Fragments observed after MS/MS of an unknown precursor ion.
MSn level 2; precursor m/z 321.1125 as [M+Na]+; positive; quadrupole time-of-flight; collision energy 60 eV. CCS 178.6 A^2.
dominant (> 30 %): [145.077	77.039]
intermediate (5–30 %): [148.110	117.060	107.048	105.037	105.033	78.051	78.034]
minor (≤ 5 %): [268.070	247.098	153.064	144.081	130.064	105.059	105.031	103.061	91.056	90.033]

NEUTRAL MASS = 298.1230
DIAGNOSTIC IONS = 77.039 = phenyl
FORMULA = C16H15FN4O
RDBE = 11
GROUPS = amide; benzene ring; pyrazole; aryl fluoride
SMILES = Cc1[nH]ccc1C(=O)NCc1ccn(-c2ccc(F)cc2)n1
